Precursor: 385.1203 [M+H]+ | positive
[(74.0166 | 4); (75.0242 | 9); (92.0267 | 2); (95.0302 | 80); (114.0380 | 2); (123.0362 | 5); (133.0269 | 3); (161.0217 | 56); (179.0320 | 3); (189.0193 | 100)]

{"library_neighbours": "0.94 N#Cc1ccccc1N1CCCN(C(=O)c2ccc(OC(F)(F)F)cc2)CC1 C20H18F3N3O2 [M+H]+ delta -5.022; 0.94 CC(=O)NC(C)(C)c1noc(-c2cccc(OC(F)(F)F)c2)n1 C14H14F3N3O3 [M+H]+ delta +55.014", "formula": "C18H19F3N2O2S", "fragments": "161.0217 C7H4F3O+", "name": "4-(4,5-dimethyl-1,3-thiazol-2-yl)-1-[3-(trifluoromethoxy)benzoyl]piperidine", "smiles": "Cc1nc(C2CCN(C(=O)c3cccc(OC(F)(F)F)c3)CC2)sc1C", "instrument": "Bruker timsTOF Pro 2", "collision_energy": "60 eV", "ccs": "181.8"}
